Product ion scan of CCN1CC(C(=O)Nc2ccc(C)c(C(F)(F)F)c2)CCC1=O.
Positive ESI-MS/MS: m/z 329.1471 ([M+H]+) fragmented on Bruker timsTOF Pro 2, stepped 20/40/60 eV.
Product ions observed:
LARGE at m/z 126.092,329.148.
MEDIUM at m/z 98.097,154.087,174.053,272.090.
SMALL at m/z 230.079.
Ion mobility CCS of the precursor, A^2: 179.9
